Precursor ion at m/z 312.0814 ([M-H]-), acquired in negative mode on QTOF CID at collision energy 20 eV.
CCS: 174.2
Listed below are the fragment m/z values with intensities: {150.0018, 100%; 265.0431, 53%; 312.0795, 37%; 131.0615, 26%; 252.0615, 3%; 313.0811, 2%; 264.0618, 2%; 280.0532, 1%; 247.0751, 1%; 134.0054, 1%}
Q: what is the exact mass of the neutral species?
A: 313.0885
Q: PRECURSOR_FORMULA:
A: C16H14N3O2S-
Q: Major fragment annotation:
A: 265.0431 C15H9N2OS-, 150.0018 C7H4NOS-, 131.0615 C8H7N2-
Q: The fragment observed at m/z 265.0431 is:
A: C15H9N2OS-
Q: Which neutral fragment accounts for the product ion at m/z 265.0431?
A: CH5NO
Q: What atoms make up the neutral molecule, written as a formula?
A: C16H15N3O2S
Q: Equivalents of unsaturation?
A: 11
Q: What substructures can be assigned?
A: amide, thioether, benzene ring, pyridine, imidazole
Q: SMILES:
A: CONC(=O)c1ccccc1SCc1cn2ccccc2n1
Q: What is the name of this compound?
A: 2-[({imidazo[1,2-a]pyridin-2-yl}methyl)sulfanyl]-N-methoxybenzamide
